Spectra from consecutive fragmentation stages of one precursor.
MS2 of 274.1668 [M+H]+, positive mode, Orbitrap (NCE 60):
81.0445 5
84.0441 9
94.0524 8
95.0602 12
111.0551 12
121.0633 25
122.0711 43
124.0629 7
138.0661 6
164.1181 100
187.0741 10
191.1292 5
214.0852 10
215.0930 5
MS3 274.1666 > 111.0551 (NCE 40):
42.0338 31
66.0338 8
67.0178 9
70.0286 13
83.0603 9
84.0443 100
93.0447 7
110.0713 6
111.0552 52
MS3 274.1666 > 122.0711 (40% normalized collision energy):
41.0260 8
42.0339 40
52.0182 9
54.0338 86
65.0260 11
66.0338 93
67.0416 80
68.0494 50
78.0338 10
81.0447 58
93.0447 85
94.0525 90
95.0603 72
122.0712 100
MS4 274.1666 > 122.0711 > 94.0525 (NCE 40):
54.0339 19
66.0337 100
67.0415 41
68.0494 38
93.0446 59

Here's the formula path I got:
C14H20N5O+ -(C9H13N3)-> C5H7N2O+
C14H20N5O+ -(C8H12N2O)-> C6H8N3+ -(CH2N)-> C5H6N2+
- Molecular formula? C14H19N5O
- Write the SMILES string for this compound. Cc1cc(=O)[nH]c(CNc2cc(CC(C)C)ncn2)n1
